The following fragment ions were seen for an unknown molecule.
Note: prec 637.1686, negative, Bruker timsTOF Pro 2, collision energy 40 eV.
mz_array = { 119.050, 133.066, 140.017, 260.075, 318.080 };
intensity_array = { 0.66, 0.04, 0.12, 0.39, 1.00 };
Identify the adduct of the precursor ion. [2M-H]-. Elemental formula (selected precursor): C32H33N2O8S2-. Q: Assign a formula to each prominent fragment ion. 318.080 C16H16NO4S-; 260.075 C14H14NO2S-; 119.050 C8H7O-. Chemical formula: C16H17NO4S. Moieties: carboxylic acid; amide; benzene ring; thiophene. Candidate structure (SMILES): c1cc(OCC(=O)O)ccc1C(C)NC(=O)Cc1ccsc1. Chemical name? 2-(4-{1-[2-(thiophen-3-yl)acetamido]ethyl}phenoxy)acetic acid.
